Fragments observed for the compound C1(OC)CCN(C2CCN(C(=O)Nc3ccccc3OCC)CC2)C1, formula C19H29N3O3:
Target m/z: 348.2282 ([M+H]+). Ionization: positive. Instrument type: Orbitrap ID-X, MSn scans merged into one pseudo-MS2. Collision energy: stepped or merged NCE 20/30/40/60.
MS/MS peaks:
80.049 <25> = C5H6N+
84.081 <32> = C5H10N+
108.081 <78> = C7H10N+
140.107 <100> = C8H14NO+
183.113 <26> = C9H15N2O2+
185.107 <35> = C12H13N2+
211.144 <60> = C11H19N2O2+
348.228 <76> = C19H30N3O3+
